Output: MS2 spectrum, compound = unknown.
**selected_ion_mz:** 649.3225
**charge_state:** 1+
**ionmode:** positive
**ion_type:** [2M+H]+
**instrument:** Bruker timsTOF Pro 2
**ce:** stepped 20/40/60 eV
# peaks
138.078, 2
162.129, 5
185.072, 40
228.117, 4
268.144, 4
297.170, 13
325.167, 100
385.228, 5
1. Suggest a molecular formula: C18H20N4O2
2. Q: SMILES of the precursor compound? Cc1ccccc1-n1cc(C(=O)N2CCN(C3CC3)C(=O)C2)cn1
